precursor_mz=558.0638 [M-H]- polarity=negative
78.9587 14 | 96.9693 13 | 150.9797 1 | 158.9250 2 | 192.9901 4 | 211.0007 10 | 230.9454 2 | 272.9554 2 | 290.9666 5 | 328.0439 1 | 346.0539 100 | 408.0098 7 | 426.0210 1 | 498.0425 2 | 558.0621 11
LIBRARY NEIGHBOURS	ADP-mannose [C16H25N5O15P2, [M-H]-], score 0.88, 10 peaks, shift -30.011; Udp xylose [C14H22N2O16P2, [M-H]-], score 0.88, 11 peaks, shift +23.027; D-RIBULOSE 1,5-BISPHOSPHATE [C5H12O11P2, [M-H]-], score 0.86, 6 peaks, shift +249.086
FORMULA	C15H23N5O14P2
PRECURSOR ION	C15H22N5O14P2-
CLASS	Purine ribonucleotides
NP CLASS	Carbohydrates > Nucleosides
GROUPS	aldehyde; alcohol; phosphate; imidazole; pyrimidine
SMILES	n1cn(C2OC(COP(=O)(O)OP(=O)(O)OCC(O)C(O)C(O)C=O)C(O)C2O)c2ncnc(N)c12
NAME	Adenosine 5'-diphosphoribose
MAIN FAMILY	Fabaceae
INSTRUMENT	Orbitrap ID-X
COLLISION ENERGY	NCE 30%
